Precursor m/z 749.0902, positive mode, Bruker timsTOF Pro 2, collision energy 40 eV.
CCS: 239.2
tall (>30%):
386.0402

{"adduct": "[2M+Na]+", "formula": "C13H12F3N3O4S"}
